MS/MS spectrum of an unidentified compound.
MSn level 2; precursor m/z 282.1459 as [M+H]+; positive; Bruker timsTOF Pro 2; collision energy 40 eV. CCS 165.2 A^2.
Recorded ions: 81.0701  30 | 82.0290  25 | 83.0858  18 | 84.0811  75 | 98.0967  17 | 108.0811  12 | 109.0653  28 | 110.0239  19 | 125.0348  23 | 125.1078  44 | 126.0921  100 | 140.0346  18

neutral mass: 281.1376
precursor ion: C13H20N3O4+
formula: C13H19N3O4
rdbe: 6
groups: amide, lactam, methoxy
smiles: COCc1nocc1C(=O)NC1CCC(=O)NC1(C)C
name: N-(2,2-dimethyl-6-oxopiperidin-3-yl)-3-(methoxymethyl)-1,2-oxazole-4-carboxamide
